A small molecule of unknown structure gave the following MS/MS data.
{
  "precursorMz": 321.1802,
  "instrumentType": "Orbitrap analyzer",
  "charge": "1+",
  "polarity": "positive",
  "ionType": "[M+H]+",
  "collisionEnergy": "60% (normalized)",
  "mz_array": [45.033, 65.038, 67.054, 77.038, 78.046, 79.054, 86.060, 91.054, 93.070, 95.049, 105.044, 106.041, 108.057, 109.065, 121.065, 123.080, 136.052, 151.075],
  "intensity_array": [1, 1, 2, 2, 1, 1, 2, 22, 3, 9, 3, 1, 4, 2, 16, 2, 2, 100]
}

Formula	C17H24N2O4
Groups	amide; methoxy; tertiary amine; benzene ring; morpholine
Smiles	COc1cc(CN2CCOC(C(=O)NC3CC3)C2)cc(OC)c1
